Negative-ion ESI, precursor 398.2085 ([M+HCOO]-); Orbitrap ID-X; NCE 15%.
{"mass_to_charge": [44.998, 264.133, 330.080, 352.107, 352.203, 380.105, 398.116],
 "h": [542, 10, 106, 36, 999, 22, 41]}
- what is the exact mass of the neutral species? 353.2103
- Which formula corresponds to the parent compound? C21H27N3O2
- Precursor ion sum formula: C22H28N3O4-
- MS2 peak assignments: 352.203 C21H26N3O2-
- Deduced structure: COc1ccccc1N1CCC(CNC(=O)c2cc3c([nH]2)CCCC3)C1
